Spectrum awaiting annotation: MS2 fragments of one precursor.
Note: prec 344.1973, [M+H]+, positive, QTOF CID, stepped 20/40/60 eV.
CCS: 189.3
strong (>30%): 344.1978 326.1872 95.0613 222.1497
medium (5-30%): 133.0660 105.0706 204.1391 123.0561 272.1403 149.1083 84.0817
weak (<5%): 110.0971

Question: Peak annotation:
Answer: 326.1872 C19H24N3O2+; 222.1497 C13H20NO2+; 133.0660 C9H9O+; 105.0706 C8H9+; 95.0613 C5H7N2+
Question: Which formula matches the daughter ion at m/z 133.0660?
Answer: C9H9O+
Question: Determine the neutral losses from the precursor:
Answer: H2O (water) to 326.1872
Question: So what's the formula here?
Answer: C19H25N3O3
Question: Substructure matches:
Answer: amide; benzene ring; morpholine; pyrazole
Question: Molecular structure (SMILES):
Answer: Cc1cc(CC(=O)N2CC(COc3ccccc3)OC(C)(C)C2)n[nH]1
